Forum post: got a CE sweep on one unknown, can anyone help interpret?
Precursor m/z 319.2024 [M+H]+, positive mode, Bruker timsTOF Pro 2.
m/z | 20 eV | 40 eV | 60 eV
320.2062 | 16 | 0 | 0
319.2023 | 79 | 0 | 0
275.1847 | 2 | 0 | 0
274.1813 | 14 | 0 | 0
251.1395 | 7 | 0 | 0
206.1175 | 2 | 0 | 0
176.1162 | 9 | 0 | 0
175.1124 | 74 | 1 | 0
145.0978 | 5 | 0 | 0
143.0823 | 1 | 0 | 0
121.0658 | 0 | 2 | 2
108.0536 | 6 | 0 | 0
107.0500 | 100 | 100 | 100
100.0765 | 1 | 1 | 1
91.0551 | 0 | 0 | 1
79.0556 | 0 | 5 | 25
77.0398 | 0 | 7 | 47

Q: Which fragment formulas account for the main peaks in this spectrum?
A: 274.1813 C17H24NO2+, 175.1124 C12H15O+, 107.0500 C7H7O+, 79.0556 C6H7+, 77.0398 C6H5+
Q: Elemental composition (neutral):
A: C18H26N2O3
Q: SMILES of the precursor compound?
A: COC1CC(C(N)=O)N(Cc2ccccc2OC2CCCC2)C1
Q: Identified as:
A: (2S,4S)-1-{[2-(cyclopentyloxy)phenyl]methyl}-4-methoxypyrrolidine-2-carboxamide
